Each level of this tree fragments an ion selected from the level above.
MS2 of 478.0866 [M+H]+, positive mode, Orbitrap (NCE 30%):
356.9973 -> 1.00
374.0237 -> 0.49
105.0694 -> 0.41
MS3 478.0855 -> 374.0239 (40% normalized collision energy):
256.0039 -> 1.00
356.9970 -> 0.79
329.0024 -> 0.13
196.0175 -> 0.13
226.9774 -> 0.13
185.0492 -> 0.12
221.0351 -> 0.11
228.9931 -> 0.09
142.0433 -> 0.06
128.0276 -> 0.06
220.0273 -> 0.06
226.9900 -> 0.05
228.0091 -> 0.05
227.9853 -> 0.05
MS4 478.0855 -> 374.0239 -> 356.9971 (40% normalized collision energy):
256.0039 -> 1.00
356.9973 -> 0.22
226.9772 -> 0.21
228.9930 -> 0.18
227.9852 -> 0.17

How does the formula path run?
C21H22Cl2N5O2S+ -(C8H8)-> C13H14Cl2N5O2S+ -(H3N)-> C13H11Cl2N4O2S+
{"formula": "C21H21Cl2N5O2S", "smiles": "CC(NC(=O)CSc1nnc(CC(=O)Nc2ccc(Cl)c(Cl)c2)n1C)c1ccccc1"}
